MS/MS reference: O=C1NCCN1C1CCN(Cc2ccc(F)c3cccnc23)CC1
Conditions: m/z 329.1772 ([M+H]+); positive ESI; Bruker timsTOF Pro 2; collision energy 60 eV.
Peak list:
strong (>30%): 160.057 [C10H7FN+]
medium (5-30%): 133.045 134.041 140.050 159.048 [C10H6FN+]
